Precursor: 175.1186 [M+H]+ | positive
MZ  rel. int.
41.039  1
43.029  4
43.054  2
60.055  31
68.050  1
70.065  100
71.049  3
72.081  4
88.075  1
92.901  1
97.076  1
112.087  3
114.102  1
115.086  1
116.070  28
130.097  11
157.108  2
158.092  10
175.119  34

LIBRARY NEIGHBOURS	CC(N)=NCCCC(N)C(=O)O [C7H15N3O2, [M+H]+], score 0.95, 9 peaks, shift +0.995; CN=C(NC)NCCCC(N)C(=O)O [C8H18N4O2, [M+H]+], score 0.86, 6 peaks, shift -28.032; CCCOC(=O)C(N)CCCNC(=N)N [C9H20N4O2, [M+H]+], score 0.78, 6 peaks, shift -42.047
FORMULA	C6H14N4O2
PRECURSOR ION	C6H15N4O2+
CLASS	Amino acids, peptides, and analogues
NP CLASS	Amino acids and Peptides / Small peptides
SMILES	OC(=O)C(N)CCCN=C(N)N
NAME	Arginine
REPORTED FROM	Caenorhabditis elegans, Streptomyces clavuligerus, Pinus ponderosa, Phaseolus vulgaris and others
INSTRUMENT	Orbitrap ID-X
COLLISION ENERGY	merged NCE 20/30/60
